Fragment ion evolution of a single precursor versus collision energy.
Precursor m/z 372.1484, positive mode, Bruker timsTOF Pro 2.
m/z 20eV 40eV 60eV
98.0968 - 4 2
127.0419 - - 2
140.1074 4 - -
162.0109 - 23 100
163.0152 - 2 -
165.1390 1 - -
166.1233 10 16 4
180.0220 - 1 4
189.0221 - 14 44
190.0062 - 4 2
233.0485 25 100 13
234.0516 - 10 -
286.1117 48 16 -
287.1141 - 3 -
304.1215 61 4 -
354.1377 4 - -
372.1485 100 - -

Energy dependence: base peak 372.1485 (C20H23ClN3O2+) at low CE -> 162.0109 (C9H5ClN+) at high CE.
Ionized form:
[M+H]+
Which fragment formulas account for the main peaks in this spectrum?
304.1215 C16H19ClN3O+, 286.1117 C16H17ClN3+, 233.0485 C12H10ClN2O+, 189.0221 C10H6ClN2+, 166.1233 C10H16NO+, 162.0109 C9H5ClN+
Composition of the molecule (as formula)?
C20H22ClN3O2
Putative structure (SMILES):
CC1(C)CN(C(=O)C2CC2)CCN1C(=O)c1ccc2ccc(Cl)cc2n1
Compound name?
7-chloro-2-(4-cyclopropanecarbonyl-2,2-dimethylpiperazine-1-carbonyl)quinoline
